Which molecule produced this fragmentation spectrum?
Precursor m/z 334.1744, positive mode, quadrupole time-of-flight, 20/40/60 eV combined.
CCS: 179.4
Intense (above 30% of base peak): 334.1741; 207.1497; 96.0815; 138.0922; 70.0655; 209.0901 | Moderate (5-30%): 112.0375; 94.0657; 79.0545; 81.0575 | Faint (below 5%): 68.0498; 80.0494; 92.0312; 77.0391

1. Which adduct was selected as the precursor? [M+H]+
2. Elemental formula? C15H22F3N3O2
3. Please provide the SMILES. CC(C)(C)c1cnc(CN2CCCC2C(=O)NCC(F)(F)F)o1
